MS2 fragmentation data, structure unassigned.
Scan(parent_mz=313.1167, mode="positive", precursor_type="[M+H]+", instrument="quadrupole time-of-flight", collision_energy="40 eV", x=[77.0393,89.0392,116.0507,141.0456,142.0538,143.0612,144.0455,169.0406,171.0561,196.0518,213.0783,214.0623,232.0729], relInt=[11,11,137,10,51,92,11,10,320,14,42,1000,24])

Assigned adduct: [M+H]+. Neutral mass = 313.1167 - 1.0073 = 312.1094 Da.
51 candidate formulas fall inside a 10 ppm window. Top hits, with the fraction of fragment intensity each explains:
C8H15F3N8S +0.6 ppm, 88%
C15H15F3N2O2 +2.8 ppm, 99%
C13H12N8O2 +3.5 ppm, 100%
C10H16ClF3N6 +5.5 ppm, 85%
C18H14F2N2O +6.4 ppm, 97%
The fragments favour C13H12N8O2 (+3.5 ppm; RDBE 12).
Fragment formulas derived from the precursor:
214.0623 C11H8N3O2+, loss of C2H5N5
213.0783 C11H9N4O+, loss of C2H4N4O
171.0561 C10H7N2O+, loss of C3H6N6O
143.0612 C9H7N2+, loss of C4H6N6O2
142.0538 C9H6N2+, loss of C4H7N6O2
Fragment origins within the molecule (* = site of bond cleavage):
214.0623 *C(=O)c1cc(C(N)=O)n(-c2ccccc2)n1
143.0612 *c1cc(*)n(-c2ccccc2)n1
142.0538 *c1cc(*)n(-c2ccccc2)n1
The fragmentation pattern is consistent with NC(=O)c1cc(C(=O)NCc2nnn[nH]2)nn1-c1ccccc1, formula C13H12N8O2.
